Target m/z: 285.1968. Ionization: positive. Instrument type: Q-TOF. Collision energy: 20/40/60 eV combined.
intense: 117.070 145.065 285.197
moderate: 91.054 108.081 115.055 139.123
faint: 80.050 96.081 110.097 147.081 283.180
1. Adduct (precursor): [M+H]+
2. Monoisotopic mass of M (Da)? 284.1889
3. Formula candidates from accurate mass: C18H24N2O (+2.3 ppm), C8H25FN8S (-4.1 ppm), C12H26F2N2O3 (-5.7 ppm), C13H24F4N2 (+6.9 ppm); 11 CHNOPSFCl formulas within 10 ppm
4. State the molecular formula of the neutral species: C18H24N2O
5. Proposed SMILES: c1cc2c(c(C(=O)N3CCCC4(CCNC4)C3)c1)CCC2
